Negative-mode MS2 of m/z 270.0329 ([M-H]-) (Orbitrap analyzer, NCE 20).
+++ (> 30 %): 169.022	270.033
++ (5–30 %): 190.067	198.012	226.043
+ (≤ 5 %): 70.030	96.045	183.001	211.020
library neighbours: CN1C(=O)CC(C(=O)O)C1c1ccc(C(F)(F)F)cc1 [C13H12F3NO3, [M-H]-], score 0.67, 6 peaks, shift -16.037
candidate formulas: C14H10NO3P (+1.3 ppm), C10H13ClF3NS (-2.8 ppm), C12H11ClFNO3 (-3.6 ppm); 15 CHNOPSFCl formulas within 5 ppm
formula: C12H11ClFNO3
precursor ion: C12H10ClFNO3-
fragments: 226.043 C11H10ClFNO-, 190.067 C11H9FNO-, 169.022 C9H7ClF-
smiles: CN1C(=O)CC(C(=O)O)C1c1ccc(Cl)c(F)c1
name: 2-(4-chloro-3-fluorophenyl)-1-methyl-5-oxopyrrolidine-3-carboxylic acid
